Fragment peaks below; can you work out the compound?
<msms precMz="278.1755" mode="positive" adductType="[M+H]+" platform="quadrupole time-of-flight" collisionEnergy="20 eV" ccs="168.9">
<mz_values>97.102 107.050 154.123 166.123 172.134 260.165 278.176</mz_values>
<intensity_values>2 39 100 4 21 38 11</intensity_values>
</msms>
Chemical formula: C16H23NO3. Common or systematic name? 2-[(1S,2R)-2-hydroxycyclohexyl]-N-[(4-hydroxyphenyl)methyl]-N-methylacetamide. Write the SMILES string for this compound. CN(Cc1ccc(O)cc1)C(=O)CC1CCCCC1O.
